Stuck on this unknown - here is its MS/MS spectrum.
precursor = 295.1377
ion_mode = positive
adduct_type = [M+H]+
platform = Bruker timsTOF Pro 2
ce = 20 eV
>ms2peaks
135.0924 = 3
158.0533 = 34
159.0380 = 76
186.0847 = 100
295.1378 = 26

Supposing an [M+H]+ ion, M works out to 295.1377 - 1.0073 = 294.1304 Da.
Mass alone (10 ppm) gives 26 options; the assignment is C14H16F2N4O, error +4.1 ppm, RDBE 8.
Assigned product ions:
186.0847 C8H10F2N3+, loss of C6H7NO
159.0380 C6H5F2N2O+, loss of C8H12N2
158.0533 C6H6F2N3+, loss of C8H11NO
Each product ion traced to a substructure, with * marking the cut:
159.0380 *C(=O)c1cc(C(F)F)n(C)n1
Spectrum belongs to 5-(difluoromethyl)-N-ethyl-1-methyl-N-(3-methylpyridin-2-yl)-1H-pyrazole-3-carboxamide (C14H16F2N4O); structure given as CCN(C(=O)c1cc(C(F)F)n(C)n1)c1ncccc1C.
